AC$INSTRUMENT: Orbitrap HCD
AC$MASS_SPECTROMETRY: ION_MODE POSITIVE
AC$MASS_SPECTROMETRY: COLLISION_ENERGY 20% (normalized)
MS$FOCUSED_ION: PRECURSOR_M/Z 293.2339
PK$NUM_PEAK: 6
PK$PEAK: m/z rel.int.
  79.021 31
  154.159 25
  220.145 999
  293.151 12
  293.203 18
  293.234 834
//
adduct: [M+H]+
candidate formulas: C16H28N4O (+1.1 ppm), C13H29FN4O2 (-2.8 ppm), C14H33N2O2P (-4.6 ppm)
formula: C16H28N4O
fragments: 220.145 C12H18N3O+
smiles: Cc1ncnc(N2CCC(CN(C)C(C)C)CC2)c1OC
